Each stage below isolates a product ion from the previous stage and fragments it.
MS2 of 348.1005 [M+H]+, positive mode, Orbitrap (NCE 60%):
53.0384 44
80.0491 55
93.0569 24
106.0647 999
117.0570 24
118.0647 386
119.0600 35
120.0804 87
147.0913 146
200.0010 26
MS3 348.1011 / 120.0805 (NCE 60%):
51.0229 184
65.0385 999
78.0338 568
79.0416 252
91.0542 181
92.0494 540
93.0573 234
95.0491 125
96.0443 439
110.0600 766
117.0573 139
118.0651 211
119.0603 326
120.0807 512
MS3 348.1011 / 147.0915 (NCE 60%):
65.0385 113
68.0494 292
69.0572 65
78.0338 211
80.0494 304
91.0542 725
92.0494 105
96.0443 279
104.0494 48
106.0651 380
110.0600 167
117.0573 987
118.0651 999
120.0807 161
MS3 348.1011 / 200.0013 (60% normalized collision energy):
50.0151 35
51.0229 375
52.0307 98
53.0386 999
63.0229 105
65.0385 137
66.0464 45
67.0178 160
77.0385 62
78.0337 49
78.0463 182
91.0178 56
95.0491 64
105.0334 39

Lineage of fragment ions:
C16H18N3O4S+, minus C8H8N2O4S gives C8H10N+
C16H18N3O4S+, minus C7H7NO4S gives C9H11N2+
C16H18N3O4S+, minus C9H12N2 gives C7H6NO4S+
Which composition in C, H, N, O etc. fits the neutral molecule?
C16H17N3O4S
Structure, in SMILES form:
Cc1cccc([N+](=O)[O-])c1S(=O)(=O)N1CCC(c2ccccn2)C1
